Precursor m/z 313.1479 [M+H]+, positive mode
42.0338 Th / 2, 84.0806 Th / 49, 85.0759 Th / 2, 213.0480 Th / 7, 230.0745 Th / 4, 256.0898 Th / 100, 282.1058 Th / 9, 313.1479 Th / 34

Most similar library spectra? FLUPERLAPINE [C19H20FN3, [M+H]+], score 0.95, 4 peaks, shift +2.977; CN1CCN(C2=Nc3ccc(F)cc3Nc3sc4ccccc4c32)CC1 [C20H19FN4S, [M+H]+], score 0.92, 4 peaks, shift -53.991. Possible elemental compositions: C16H22ClFN2O (+0.5 ppm), C17H20N4S (-0.8 ppm), C12H23F2N2O3P (-2.6 ppm), C16H24O4S (+3.5 ppm), C19H21ClN2 (+4.2 ppm); 16 CHNOPSFCl formulas within 5 ppm. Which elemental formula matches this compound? C17H20N4S. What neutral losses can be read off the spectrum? CH5N (methylamine) to 282.1058. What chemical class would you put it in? Organoheterocyclic compounds / Benzodiazepines. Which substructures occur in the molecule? tertiary amine, aniline nitrogen, benzene ring, piperazine, thiophene. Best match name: olanzapine. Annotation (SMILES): Cc1cc2c(s1)Nc1ccccc1N=C2N1CCN(C)CC1. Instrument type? Orbitrap ID-X. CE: NCE 30.
